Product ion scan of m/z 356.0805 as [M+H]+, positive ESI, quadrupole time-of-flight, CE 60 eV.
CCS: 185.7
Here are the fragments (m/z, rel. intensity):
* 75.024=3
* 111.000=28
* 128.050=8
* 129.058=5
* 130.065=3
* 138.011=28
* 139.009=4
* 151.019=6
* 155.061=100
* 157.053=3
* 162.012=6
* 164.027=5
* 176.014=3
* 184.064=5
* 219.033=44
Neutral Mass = 355.0724
Fragments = 219.033 C11H8ClN2O+, 162.012 C9H5ClN+, 155.061 C10H7N2+, 111.000 C6H4Cl+, 75.024 C6H3+
Formula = C18H14ClN3O3
Rdbe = 13
Smiles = Cc1cn(-c2ccccc2Cl)nc1C(=O)Nc1ccc2c(c1)OCO2
